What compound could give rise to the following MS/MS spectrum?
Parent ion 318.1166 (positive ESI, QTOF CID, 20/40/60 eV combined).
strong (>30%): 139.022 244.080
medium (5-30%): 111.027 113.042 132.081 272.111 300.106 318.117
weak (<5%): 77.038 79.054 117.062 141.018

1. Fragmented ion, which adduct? [M+H]+
2. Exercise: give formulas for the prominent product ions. 272.111 C16H18NOS+; 244.080 C14H14NOS+; 139.022 C7H7OS+; 113.042 C6H9S+; 111.027 C6H7S+
3. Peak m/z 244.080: C14H14NOS+
4. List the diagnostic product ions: 77.038 = phenyl
5. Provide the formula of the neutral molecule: C17H19NO3S
6. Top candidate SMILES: Cc1scc(C(=O)Nc2ccc(CC(C)C(=O)O)cc2)c1C
